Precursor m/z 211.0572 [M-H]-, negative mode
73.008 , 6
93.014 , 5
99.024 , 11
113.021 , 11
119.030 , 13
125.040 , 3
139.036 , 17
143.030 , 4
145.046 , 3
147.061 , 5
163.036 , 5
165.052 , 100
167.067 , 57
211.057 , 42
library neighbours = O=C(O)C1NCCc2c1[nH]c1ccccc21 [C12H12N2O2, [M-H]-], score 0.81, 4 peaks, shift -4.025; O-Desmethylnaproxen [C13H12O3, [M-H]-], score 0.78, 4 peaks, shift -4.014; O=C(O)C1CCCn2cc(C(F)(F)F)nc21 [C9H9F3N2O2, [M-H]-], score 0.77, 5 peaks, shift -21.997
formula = C11H10F2O2
groups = carboxylic acid, benzene ring, aryl fluoride
smiles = CC1(c2ccc(F)c(F)c2)CC1C(=O)O
instrument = Orbitrap ID-X, MSn scans merged into one pseudo-MS2
collision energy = NCE 20/30/40/60 merged
